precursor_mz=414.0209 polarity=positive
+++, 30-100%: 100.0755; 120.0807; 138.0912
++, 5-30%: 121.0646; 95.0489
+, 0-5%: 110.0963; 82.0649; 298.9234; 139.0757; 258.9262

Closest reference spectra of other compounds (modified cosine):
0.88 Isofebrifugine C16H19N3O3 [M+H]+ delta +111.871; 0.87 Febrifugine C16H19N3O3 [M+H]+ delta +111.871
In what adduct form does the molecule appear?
[M+H]+
Formula:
C16H17BrClN3O3
Note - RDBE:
9
Which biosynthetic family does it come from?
Alkaloids / Anthranilic acid alkaloids / Quinazoline alkaloids
Structural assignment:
c1c(Cl)c(Br)cc2ncn(CC(=O)CC3NCCCC3O)c(=O)c12
What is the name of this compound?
Halofuginone
Instrument:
Orbitrap ID-X
Which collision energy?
NCE 30
